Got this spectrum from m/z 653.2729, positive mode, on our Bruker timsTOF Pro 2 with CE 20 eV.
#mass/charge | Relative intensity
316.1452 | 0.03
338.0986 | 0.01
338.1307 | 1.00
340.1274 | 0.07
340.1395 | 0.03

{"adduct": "[2M+Na]+", "formula": "C17H21N3OS", "fragments": "338.1307 C17H21N3NaOS+"}
